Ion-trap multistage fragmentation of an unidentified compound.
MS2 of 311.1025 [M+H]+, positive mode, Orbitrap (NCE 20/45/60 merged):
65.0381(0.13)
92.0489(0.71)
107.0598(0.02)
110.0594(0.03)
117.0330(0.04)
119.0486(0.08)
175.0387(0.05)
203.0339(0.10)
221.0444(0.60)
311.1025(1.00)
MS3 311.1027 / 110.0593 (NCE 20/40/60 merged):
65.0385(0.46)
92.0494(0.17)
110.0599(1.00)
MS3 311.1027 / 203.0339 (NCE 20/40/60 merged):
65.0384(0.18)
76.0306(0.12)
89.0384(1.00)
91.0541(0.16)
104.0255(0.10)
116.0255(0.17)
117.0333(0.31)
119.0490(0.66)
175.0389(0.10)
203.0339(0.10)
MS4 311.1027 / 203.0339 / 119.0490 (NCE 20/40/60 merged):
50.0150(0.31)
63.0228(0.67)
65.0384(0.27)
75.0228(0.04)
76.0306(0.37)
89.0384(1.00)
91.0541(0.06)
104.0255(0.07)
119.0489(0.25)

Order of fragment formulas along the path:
C17H15N2O4+, minus C6H8N2 gives C11H7O4+, minus C3O3 gives C8H7O+
Formula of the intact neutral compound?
C17H14N2O4
Give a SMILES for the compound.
O=C(NCc1cccnc1)c1cc2cccc(OC)c2oc1=O
